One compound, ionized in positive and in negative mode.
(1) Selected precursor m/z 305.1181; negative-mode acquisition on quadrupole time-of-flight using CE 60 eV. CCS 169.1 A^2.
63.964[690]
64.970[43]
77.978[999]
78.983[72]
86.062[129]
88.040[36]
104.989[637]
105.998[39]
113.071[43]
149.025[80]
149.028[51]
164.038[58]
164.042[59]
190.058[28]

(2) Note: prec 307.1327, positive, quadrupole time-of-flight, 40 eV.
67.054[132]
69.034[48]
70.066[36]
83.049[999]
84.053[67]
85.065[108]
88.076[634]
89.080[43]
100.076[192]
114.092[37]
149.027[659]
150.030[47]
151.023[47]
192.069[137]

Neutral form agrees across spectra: 306.1254 from 305.1181 as [M-H]-, 306.1254 from 307.1327 as [M+H]+.
FORMULA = C12H22N2O5S
FRAGMENTS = from the [M+H]+ precursor, 192.069 C7H14NO3S+, 149.027 C5H9O3S+, 100.076 C5H10NO+, 88.076 C4H10NO+, 83.049 C5H7O+
SMILES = CC(NS(=O)(=O)CC1CCOC1)C(=O)N1CCOCC1
NAME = N-[1-(morpholin-4-yl)-1-oxopropan-2-yl]-1-(oxolan-3-yl)methanesulfonamide
